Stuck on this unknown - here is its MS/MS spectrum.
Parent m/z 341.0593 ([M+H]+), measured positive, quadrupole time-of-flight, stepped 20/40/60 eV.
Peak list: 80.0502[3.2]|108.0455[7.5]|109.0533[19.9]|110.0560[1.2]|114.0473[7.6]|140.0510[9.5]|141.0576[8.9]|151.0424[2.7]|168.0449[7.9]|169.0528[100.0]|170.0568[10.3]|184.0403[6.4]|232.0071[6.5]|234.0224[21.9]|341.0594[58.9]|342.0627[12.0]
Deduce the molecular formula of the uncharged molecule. C17H12N2O4S. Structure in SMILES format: O=S(=O)(Nc1ccccc1O)c1ccc2c3c(cccc13)C(=O)N2.
